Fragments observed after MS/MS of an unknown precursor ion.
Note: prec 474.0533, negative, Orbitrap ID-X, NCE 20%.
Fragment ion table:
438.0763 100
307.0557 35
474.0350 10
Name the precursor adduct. [M+Cl]-. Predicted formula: C21H17N3O6S. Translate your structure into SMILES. CN1C(=O)c2cc(S(=O)(=O)Nc3ccc4c(c3)OCCO4)ccc2Oc2cccnc21.
